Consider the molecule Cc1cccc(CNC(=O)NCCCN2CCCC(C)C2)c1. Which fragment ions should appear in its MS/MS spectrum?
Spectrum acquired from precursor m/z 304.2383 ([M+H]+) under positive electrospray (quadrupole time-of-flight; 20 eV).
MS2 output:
157.1705 (13.5%)
183.1498 (76.7%)
205.1342 (29.3%)
304.2391 (100.0%)
